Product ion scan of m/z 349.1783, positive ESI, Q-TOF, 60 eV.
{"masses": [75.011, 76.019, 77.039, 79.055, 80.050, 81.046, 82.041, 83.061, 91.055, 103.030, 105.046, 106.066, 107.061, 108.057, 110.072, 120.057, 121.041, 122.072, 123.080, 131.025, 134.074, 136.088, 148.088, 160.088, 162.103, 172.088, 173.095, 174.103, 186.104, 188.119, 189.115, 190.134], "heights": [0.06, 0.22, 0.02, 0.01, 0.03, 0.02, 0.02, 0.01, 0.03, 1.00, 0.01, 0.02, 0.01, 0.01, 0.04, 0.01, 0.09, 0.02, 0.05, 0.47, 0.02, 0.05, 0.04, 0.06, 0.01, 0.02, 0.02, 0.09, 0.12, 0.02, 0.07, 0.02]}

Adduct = [M+H]+
Neutral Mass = 348.1699
Formula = C19H20N6O
Precursor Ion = C19H21N6O+
Smiles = N#Cc1ccncc1C(=O)N1CC(c2nc(C3CC3)n[nH]2)C(C2CC2)C1
